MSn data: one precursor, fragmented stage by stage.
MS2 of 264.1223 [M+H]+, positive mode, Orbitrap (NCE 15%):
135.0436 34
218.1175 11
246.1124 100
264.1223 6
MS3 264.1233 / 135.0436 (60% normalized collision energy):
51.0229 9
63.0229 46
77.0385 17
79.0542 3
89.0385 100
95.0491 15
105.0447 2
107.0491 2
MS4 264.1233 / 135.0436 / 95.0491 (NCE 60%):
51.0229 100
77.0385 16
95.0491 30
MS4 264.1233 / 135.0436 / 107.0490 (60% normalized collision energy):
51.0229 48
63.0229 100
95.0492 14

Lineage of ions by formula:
C14H18NO4+, minus C6H11NO2 gives C8H7O2+, minus C2O gives C6H7O+
C14H18NO4+, minus C6H11NO2 gives C8H7O2+, minus CO gives C7H7O+
1. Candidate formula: C14H17NO4
2. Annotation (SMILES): O=C(NCC1(C(=O)O)CCC1)c1ccc(CO)cc1
